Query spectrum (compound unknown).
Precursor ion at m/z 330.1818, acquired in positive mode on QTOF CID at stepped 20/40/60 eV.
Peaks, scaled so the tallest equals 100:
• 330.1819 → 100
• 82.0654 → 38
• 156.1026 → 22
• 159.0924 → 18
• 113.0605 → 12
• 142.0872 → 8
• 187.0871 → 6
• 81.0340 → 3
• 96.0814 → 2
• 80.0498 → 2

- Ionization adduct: [M+H]+
- What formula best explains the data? C18H23N3O3
- Please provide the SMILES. COC(=O)C1CCN(C(=O)Cn2cnc3cc(C)c(C)cc32)CC1
